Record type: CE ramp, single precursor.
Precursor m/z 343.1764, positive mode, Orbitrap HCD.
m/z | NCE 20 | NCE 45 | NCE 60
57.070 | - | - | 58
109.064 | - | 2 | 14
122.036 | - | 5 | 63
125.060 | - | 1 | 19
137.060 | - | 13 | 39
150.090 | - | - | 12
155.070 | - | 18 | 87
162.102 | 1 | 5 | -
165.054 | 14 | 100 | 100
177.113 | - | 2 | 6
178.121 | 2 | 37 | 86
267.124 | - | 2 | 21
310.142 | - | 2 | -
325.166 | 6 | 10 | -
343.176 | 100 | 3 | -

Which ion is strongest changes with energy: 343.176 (C18H23N4O3+) at the low end, 165.054 (C9H9O3+) at the high end.
Q: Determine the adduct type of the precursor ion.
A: [M+H]+
Q: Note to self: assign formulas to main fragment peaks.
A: 267.124 C15H15N4O+, 178.121 C9H14N4+, 165.054 C9H9O3+, 150.090 C7H10N4+, 137.060 C8H9O2+, 125.060 C7H9O2+, 122.036 C7H6O2+, 109.064 C7H9O+
Q: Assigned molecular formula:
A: C18H22N4O3
Q: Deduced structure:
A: C1CCCN1c1nccc(CNC(=O)c2cc(OC)cc(OC)c2)n1
